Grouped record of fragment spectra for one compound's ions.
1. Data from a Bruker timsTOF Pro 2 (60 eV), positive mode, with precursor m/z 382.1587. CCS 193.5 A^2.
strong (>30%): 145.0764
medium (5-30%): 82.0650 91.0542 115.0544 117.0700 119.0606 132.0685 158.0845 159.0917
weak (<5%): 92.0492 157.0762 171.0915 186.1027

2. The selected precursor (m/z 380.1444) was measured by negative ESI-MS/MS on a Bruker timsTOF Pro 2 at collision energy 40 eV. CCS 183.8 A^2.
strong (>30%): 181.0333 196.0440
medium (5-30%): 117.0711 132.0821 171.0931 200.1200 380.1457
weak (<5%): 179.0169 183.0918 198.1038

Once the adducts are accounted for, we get 381.1514 from 382.1587 as [M+H]+, 381.1517 from 380.1444 as [M-H]-.
Q: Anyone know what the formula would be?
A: C21H23N3O2S
Q: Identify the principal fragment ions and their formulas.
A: from the [M+H]+ precursor, 159.0917 C10H11N2+, 145.0764 C9H9N2+, 119.0606 C7H7N2+, 117.0700 C9H9+, 115.0544 C9H7+
Q: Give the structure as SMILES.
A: O=S(=O)(c1ccc2c(c1)CCC2)N1CCC(c2nc3ccccc3[nH]2)CC1
Q: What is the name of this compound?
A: 2-[1-(2,3-dihydro-1H-indene-5-sulfonyl)piperidin-4-yl]-1H-1,3-benzodiazole
